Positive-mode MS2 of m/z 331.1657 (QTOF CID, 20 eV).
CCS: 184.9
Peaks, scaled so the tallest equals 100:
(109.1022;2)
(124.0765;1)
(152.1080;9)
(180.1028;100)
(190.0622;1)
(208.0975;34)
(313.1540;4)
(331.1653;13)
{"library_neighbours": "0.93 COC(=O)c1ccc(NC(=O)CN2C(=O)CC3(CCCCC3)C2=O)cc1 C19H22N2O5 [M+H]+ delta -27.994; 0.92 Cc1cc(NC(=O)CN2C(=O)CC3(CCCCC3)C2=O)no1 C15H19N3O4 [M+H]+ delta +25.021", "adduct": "[M+H]+", "formula": "C18H22N2O4", "fragments": "313.1540 C18H21N2O3+, 208.0975 C11H14NO3+, 180.1028 C10H14NO2+, 152.1080 C9H14NO+", "smiles": "COc1cccc(NC(=O)CN2C(=O)CC3(CCCCC3)C2=O)c1"}
